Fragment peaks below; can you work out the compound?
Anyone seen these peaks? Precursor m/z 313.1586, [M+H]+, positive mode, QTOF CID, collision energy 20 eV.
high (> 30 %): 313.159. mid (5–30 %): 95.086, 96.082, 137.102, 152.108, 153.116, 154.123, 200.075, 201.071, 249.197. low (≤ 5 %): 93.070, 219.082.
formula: C15H24N2O3S
smiles: CC(C)(CC#N)CS(=O)(=O)N1CC2(CCC2)C2COCC21
